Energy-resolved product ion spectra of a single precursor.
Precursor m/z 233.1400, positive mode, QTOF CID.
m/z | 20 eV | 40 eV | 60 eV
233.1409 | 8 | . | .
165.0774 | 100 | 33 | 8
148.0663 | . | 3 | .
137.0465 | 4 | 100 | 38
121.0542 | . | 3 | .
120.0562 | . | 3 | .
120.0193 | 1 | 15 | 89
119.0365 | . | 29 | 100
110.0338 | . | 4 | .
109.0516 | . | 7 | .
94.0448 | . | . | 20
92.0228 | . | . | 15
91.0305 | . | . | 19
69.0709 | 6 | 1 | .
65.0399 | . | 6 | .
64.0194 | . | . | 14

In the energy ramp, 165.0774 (C7H9N4O+) starts as the base peak and 119.0365 (C5H3N4+) ends as it.
1. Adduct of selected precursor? [M+H-H2O]+
2. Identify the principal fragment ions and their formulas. 165.0774 C7H9N4O+; 137.0465 C5H5N4O+; 120.0193 C5H2N3O+; 119.0365 C5H3N4+
3. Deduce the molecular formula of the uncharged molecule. C12H18N4O2
4. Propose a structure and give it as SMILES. CCn1ncc2c(=O)n(CCC(C)(C)O)cnc21
5. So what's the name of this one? 1-ethyl-5-(3-hydroxy-3-methylbutyl)-1H,4H,5H-pyrazolo[3,4-d]pyrimidin-4-one
